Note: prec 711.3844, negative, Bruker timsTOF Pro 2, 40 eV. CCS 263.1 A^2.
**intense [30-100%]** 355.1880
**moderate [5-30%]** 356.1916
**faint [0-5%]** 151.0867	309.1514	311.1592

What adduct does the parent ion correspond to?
[2M-H]-
What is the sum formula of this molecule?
C18H24N6O2
SMILES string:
CC1Cc2c(C(=O)NCc3nnc(C4CC4)n3C3CC3)n[nH]c2C(C)O1
